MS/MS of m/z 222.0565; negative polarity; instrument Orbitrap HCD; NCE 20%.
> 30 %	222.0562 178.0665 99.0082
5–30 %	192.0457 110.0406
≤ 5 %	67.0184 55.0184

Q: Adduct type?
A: [M-H]-
Q: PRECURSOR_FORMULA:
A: C11H9FNO3-
Q: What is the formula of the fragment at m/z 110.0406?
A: C6H5FN-
Q: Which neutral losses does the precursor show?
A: CH2O (formaldehyde) to 192.0457; CO2 (carbon dioxide) to 178.0665
Q: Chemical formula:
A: C11H10FNO3
Q: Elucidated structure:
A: O=C(O)C1CC(=O)N(c2cccc(F)c2)C1
